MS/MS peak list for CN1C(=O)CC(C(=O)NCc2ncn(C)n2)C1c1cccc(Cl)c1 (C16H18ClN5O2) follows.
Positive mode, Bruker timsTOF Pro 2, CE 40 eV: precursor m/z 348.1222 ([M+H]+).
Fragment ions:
208.0531 | 3% [C11H11ClNO+]; 154.0425 | 100% [C8H9ClN+]; 151.0316 | 32% [C9H8Cl+]; 116.0624 | 8% [C9H8+]; 115.0549 | 7% [C9H7+]; 113.0830 | 4% [C4H9N4+]; 96.0565 | 30% [C4H6N3+]
CCS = 182.7
